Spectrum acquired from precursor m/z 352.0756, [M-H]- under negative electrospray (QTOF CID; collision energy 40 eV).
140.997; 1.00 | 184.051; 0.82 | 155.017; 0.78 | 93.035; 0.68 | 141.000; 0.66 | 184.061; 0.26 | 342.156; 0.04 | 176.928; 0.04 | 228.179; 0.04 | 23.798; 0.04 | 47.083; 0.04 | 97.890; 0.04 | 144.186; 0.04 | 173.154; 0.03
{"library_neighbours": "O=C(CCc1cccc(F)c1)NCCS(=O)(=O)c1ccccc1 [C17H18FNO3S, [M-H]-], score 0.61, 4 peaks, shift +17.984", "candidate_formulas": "C18H15N3O3S (-1.5 ppm), C12H20ClF4NO2S (-3.0 ppm), C12H17ClF5NO3 (+3.3 ppm), C18H13ClFN5 (-4.2 ppm); 109 CHNOPSFCl formulas within 10 ppm", "formula": "C18H15N3O3S", "fragments": "184.051 C10H6N3O-, 155.017 C7H7O2S-, 141.000 C6H5O2S-", "smiles": "n1cnc2c(oc3ccccc32)c1NCCS(=O)(=O)c1ccccc1"}
